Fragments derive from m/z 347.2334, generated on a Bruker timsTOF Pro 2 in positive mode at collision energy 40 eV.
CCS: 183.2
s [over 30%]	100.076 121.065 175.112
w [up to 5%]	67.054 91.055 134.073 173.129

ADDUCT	[M+H]+
FORMULA	C20H30N2O3
SMILES	COc1ccc(C2(NC(=O)C(C)CN3CCOCC3)CCCC2)cc1
